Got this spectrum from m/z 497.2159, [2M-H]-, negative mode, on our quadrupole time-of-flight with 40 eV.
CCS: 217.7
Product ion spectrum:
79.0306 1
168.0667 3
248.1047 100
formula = C12H15N3O3
fragments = 248.1047 C12H14N3O3-; 168.0667 C8H10NO3-
smiles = O=C(NC1CCC(C(=O)O)CC1)c1ccnnc1
name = 4-(pyridazine-4-amido)cyclohexane-1-carboxylic acid
